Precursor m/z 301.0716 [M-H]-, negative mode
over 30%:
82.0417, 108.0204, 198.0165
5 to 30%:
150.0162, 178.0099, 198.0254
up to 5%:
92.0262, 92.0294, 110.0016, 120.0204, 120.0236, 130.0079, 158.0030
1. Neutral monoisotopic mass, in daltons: 302.0791
2. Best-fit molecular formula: C12H10F4N4O
3. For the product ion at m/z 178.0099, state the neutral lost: C3H7F2N3
4. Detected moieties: urea; benzene ring; pyrazole; trifluoromethyl; aryl fluoride
5. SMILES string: O=C(Nc1cc[nH]n1)NC(c1ccc(F)cc1)C(F)(F)F
6. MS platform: Bruker timsTOF Pro 2
7. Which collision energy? 40 eV
8. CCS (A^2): 160.4
